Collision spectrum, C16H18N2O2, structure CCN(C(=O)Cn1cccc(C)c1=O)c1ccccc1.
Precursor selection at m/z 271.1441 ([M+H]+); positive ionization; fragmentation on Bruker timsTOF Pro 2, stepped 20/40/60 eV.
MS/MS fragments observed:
High (30-100%): [92.050 [C6H6N+]; 122.060 [C7H8NO+]; 150.056 [C8H8NO2+]]
Mid (5-30%): [94.066 [C6H8N+]]
CCS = 157.1
